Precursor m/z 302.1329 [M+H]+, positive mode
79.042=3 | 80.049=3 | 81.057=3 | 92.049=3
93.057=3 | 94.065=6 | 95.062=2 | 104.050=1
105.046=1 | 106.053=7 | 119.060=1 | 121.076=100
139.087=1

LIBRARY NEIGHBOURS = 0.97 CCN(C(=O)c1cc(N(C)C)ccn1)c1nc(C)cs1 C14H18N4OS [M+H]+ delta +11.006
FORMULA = C16H19N3OS
SMILES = c1ccc(N(C)C(=O)c2cc(N(C)C)ccn2)cc1SC
INSTRUMENT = Bruker timsTOF Pro 2
COLLISION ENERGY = 40 eV
CCS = 167.4
